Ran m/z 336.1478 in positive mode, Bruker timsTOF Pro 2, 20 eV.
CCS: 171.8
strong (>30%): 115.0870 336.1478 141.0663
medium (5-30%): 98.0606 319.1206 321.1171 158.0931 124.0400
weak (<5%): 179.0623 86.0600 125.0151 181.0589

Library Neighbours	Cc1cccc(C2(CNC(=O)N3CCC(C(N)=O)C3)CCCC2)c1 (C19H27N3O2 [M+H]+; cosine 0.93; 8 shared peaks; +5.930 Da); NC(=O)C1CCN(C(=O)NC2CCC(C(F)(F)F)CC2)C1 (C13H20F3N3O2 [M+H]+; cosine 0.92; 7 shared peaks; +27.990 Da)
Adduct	[M+H]+
Formula	C17H22ClN3O2
Precursor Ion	C17H23ClN3O2+
Fragments	319.1206 C17H20ClN2O2+, 158.0931 C6H12N3O2+, 141.0663 C6H9N2O2+, 115.0870 C5H11N2O+, 98.0606 C5H8NO+
Smiles	NC(=O)C1CCN(C(=O)NCC2(c3ccc(Cl)cc3)CCC2)C1
